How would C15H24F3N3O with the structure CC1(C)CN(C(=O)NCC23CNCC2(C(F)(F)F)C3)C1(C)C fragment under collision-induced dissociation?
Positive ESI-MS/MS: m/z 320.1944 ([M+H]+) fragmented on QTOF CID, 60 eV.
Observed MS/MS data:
moderate, 5-30%: m/z 136.0378 [C5H5F3N+]; 127.0365; 124.0376 [C4H5F3N+]; 116.0320; 115.0363; 95.0739 [C6H9N+]; 80.0506
intense, 30-100%: m/z 164.0690 [C7H9F3N+]; 162.0534 [C7H7F3N+]; 144.0630; 97.0455; 94.0661
CCS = 172.0
